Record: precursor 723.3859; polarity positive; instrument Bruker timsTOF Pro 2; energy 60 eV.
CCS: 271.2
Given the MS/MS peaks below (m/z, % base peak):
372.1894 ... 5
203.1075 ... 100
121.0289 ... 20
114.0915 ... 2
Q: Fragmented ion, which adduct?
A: [2M+H]+
Q: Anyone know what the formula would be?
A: C20H27NO5
Q: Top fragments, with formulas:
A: 203.1075 C13H15O2+; 121.0289 C7H5O2+
Q: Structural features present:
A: carboxylic acid; amide; benzene ring
Q: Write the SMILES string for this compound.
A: O=C(O)CN(C(=O)c1cccc(OC2CCCCC2)c1)C1CCOCC1
